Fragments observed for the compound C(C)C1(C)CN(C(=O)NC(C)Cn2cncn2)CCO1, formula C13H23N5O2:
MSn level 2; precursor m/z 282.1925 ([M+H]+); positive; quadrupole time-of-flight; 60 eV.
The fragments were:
strong (>30%): 70.0299 [C3H4NO+] 153.1025 [C8H13N2O+]
medium (5-30%): 69.0705 [C5H9+] 70.0662 [C4H8N+] 82.0667 [C5H8N+] 84.0818 [C5H10N+] 94.0666 [C6H8N+] 101.0713 [C4H9N2O+] 113.0716 [C5H9N2O+] 127.0867 [C6H11N2O+] 145.0979 [C6H13N2O2+] 213.1621
